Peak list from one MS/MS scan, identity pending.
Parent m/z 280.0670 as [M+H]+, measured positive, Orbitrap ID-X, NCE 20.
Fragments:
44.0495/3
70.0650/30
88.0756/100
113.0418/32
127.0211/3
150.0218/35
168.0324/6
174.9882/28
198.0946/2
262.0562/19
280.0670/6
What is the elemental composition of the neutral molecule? C10H17NO4S2. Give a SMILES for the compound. Cc1cc(S(=O)(=O)N(CCO)CCO)sc1C.
